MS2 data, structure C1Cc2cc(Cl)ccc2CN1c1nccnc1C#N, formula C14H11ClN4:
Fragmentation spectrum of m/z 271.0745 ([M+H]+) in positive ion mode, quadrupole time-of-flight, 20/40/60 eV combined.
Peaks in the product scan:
# S, 30-100%
166.0428 [C9H9ClN+]; 244.0644 [C13H11ClN3+]; 271.0748 [C14H12ClN4+]
# M, 5-30%
79.0301; 106.0409; 115.0553 [C9H7+]; 116.0626 [C9H8+]; 130.0658 [C9H8N+]; 133.0519; 139.0321 [C8H8Cl+]; 149.0163 [C9H6Cl+]; 151.0283; 219.0798 [C14H9N3+]; 235.0987 [C14H11N4+]; 254.0484 [C14H9ClN3+]
